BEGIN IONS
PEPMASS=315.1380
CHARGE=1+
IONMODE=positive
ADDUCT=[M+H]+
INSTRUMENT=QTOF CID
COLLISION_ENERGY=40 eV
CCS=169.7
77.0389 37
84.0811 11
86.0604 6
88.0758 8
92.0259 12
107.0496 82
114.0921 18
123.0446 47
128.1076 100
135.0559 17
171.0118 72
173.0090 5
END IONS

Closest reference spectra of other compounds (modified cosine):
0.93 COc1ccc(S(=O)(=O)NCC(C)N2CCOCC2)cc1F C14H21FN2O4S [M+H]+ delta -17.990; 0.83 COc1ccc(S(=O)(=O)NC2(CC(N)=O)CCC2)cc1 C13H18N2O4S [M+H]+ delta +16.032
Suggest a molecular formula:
C14H22N2O4S
Structure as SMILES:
COc1ccc(S(=O)(=O)NCC(C)N2CCOCC2)cc1
Proposed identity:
4-methoxy-N-[2-(morpholin-4-yl)propyl]benzene-1-sulfonamide
